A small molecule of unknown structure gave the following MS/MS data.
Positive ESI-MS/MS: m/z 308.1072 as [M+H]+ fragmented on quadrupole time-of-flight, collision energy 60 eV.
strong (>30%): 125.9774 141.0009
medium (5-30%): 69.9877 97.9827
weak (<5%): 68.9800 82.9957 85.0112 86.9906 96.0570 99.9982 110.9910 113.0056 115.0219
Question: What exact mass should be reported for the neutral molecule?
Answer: 307.0991
Question: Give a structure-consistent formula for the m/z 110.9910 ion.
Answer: C5H3OS+
Question: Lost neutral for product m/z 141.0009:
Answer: C8H13N3O
Question: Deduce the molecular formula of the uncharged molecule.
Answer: C14H17N3O3S
Question: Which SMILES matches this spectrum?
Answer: COc1ccsc1C(=O)Nc1cnn(CC2CCCO2)c1
